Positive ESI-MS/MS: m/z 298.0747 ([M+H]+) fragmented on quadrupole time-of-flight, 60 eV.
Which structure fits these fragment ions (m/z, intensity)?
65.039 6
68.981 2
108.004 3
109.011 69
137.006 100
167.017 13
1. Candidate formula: C13H15NO5S
2. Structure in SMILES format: O=C(c1cc2c(s1)CCOC2)N1CCOC(C(=O)O)C1
3. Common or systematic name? 4-{4H,6H,7H-thieno[3,2-c]pyran-2-carbonyl}morpholine-2-carboxylic acid
